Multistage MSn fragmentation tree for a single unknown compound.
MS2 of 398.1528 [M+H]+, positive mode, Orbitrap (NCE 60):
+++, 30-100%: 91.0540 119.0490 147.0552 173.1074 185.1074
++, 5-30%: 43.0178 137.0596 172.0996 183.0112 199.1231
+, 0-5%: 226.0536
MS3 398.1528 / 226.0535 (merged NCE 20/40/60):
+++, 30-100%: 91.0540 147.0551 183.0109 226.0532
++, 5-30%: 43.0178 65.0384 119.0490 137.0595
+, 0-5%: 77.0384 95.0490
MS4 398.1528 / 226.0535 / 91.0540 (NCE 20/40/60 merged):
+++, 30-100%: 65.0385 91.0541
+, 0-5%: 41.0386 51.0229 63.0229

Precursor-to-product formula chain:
C21H24N3O3S+, minus C11H12N2 gives C10H12NO3S+, minus C3H5NO3S gives C7H7+
1. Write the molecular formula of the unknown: C21H23N3O3S
2. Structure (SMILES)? CC(=O)c1ccc(S(=O)(=O)NCCn2nc(C)c(-c3ccccc3)c2C)cc1
